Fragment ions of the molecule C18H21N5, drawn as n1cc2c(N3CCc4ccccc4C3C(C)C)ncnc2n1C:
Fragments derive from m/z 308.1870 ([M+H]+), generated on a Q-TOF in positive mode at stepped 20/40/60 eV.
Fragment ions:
# mz;Relative
91.0547;10
115.0545;14
117.0703;36
129.0702;4
131.0852;4
133.0512;6
134.0588;5
150.0779;5
159.1172;4
162.0778;9
264.1249;5
265.1320;7
308.1873;100
Collision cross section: 174.5
